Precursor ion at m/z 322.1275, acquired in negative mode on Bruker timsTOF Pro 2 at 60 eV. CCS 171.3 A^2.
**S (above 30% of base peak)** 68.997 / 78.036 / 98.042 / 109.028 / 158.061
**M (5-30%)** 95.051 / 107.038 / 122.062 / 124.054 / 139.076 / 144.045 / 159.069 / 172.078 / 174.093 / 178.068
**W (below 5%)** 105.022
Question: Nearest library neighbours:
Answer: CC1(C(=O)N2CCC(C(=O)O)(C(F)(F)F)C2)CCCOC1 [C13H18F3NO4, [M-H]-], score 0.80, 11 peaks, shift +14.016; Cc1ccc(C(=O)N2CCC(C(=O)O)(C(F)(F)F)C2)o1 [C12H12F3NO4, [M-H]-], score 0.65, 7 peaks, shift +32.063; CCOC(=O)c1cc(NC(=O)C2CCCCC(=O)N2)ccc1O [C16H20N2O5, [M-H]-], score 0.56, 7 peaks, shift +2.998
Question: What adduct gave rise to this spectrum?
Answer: [M-H]-
Question: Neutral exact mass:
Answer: 323.1344
Question: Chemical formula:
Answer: C14H20F3NO4
Question: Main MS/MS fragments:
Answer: 174.093 C11H12NO-; 144.045 C9H6NO-; 139.076 C8H11O2-; 109.028 C4H4F3-; 68.997 CF3-
Question: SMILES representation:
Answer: CC1OC(C)C(C(=O)N2CCC(C(=O)O)(C(F)(F)F)C2)C1C
